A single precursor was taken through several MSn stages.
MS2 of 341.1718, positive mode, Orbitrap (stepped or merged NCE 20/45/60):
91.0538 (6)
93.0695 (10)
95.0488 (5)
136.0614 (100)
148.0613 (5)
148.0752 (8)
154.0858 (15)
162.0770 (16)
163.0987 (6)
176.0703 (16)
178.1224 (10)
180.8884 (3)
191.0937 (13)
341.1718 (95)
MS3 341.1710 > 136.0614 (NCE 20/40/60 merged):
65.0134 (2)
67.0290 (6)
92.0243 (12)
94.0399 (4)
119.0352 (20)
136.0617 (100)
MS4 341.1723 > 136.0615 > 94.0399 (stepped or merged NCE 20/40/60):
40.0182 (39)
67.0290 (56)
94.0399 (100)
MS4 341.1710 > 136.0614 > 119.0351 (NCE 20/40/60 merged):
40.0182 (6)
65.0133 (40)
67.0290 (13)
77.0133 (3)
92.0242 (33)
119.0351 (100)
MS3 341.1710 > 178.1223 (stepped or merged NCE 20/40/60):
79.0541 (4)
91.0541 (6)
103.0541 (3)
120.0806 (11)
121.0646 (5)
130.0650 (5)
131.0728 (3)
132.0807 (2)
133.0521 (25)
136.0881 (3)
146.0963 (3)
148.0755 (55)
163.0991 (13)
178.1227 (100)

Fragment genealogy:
C17H21N6O2+ -(C12H15NO2)-> C5H6N5+ -(CH2N2)-> C4H4N3+
C17H21N6O2+ -(C12H15NO2)-> C5H6N5+ -(H3N)-> C5H3N4+
C17H21N6O2+ -(C6H5N5O)-> C11H16NO+
ADDUCT: [M+H]+
FORMULA: C17H20N6O2
SMILES: COc1c(C)ccc(NC(=O)C(C)n2cnc3c(N)ncnc32)c1C
NAME: 2-(6-amino-9H-purin-9-yl)-N-(3-methoxy-2,4-dimethylphenyl)propanamide
